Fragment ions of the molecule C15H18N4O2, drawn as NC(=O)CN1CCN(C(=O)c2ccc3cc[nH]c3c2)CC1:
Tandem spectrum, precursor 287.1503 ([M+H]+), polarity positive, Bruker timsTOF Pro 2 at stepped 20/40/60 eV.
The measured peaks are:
89.0397 7
116.0505 48 C8H6N+
144.0457 100 C9H6NO+
CCS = 174.7
